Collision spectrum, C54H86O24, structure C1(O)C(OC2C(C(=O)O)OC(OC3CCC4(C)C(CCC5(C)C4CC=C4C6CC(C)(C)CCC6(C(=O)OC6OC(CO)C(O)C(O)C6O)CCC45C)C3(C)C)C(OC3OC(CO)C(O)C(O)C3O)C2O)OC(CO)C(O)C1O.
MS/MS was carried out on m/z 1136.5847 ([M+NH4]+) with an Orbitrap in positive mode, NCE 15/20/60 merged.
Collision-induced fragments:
strong (>30%): 321.082 439.358
medium (5-30%): 85.028 [C4H5O2+] 95.085 107.085 141.018 [C6H5O4+] 145.049 [C6H9O4+] 163.060 [C6H11O5+] 191.180 247.169 325.113 339.092
